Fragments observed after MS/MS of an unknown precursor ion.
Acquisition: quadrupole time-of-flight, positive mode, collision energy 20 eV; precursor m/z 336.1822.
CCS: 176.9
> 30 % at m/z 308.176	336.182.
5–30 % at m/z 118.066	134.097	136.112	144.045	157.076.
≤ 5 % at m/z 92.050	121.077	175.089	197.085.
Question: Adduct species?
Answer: [M+H]+
Question: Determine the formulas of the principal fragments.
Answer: 157.076 C10H9N2+; 136.112 C9H14N+; 134.097 C9H12N+
Question: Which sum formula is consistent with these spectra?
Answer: C19H21N5O
Question: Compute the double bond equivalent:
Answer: 12
Question: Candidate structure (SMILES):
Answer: c1(-n2ccnn2)cccc(C(=O)N(C)C(c2cccnc2)C(C)C)c1
Question: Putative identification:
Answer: N-methyl-N-[2-methyl-1-(pyridin-3-yl)propyl]-3-(1H-1,2,3-triazol-1-yl)benzamide
